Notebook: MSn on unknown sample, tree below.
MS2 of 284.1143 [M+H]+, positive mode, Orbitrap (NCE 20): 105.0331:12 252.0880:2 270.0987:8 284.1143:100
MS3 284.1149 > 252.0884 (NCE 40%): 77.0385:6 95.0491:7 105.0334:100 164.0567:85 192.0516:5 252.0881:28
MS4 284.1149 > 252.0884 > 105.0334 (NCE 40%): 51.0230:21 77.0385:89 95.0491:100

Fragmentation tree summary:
C14H14N5O2+ -(CH4O)-> C13H10N5O+
{"formula": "C14H13N5O2", "name": "2-(methoxymethyl)-5-(5-phenyl-1,2,4-oxadiazol-3-yl)pyrimidin-4-amine", "smiles": "COCc1ncc(-c2noc(-c3ccccc3)n2)c(N)n1"}
